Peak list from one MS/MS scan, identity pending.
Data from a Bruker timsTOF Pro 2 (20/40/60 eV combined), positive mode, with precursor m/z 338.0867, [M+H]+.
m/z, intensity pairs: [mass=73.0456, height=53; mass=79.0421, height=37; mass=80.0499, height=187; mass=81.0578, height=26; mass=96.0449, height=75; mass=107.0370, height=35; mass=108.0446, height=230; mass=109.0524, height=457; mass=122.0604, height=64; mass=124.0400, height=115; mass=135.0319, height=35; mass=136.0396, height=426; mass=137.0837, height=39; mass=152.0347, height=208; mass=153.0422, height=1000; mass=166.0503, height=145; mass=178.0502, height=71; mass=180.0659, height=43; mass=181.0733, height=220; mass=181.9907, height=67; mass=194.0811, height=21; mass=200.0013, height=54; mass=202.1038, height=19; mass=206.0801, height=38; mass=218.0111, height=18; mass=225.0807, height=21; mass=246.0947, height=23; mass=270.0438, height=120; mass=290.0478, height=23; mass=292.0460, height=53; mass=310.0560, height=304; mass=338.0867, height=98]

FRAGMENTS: 153.0422 C7H7NO3+, 136.0396 C7H6NO2+, 109.0524 C6H7NO+
FORMULA: C13H17F2NO5S
SMILES: CCOC(=O)c1ccc(NS(=O)(=O)CCC(C)(F)F)c(O)c1
